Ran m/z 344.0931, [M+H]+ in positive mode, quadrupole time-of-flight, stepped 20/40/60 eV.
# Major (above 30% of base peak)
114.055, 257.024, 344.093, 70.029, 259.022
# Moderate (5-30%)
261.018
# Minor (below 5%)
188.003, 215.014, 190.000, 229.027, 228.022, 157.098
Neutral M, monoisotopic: 343.0854
Annotated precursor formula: C15H20Cl2N3O2+
Composition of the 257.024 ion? C11H11Cl2N2O+
What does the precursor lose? C4H9NO (morpholine) to 257.024
Molecular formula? C15H19Cl2N3O2
Degree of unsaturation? 7
Predicted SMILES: O=C(N1CCOCC1)N1CCN(c2cccc(Cl)c2Cl)CC1
